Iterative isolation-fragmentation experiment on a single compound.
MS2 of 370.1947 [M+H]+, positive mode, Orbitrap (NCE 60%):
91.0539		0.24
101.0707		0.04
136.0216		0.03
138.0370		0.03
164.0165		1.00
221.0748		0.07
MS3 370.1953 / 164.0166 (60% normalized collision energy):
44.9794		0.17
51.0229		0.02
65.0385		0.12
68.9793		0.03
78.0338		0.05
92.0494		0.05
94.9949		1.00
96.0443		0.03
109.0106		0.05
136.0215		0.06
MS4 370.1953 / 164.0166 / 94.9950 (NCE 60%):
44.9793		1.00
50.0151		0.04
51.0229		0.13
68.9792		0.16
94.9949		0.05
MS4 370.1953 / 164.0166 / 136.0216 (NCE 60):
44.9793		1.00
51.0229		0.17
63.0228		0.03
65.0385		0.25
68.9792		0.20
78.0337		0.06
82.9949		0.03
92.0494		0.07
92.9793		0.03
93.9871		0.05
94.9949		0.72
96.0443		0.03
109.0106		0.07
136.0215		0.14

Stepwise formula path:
C21H28N3OS+, minus C13H22N2 gives C8H6NOS+, minus CO gives C7H6NS+
formula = C21H27N3OS
smiles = CC(C)N(CCCNC(=O)c1cc2sccc2n1C)Cc1ccccc1
